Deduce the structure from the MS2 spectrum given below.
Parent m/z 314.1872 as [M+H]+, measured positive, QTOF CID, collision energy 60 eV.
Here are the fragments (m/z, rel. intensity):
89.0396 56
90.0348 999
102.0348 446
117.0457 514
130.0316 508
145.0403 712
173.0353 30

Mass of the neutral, [M+H]+ basis: 314.1872 - 1.0073 = 313.1799 Da
Formula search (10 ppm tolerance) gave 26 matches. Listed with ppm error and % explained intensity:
C11H23N9S +0.7 ppm, 78%
C18H23N3O2 +2.9 ppm, 84%
C11H20FN9O +7.8 ppm, 63%
C18H23N3O2 is favoured by the fragmentation data (+2.9 ppm; RDBE 9).
Fragment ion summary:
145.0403 C8H5N2O+, loss of C10H19NO
130.0316 C8H4NO+, loss of C10H20N2O
117.0457 C7H5N2+, loss of C11H19NO2
90.0348 C6H4N+, loss of C12H20N2O2
Identified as CC(C)n1nc(C(=O)N2CCCC2(C)C)c2ccccc2c1=O (molecular formula C18H23N3O2).
